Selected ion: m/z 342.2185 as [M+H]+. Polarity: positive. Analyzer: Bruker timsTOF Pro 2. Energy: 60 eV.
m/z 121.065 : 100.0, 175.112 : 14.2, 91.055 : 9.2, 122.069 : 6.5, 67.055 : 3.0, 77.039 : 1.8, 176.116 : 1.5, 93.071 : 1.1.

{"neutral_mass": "341.2103", "formula": "C20H27N3O2", "groups": "amide; methoxy; benzene ring; imidazole", "smiles": "COc1cccc(C2(C(=O)NCCCn3ccnc3C)CCCC2)c1"}
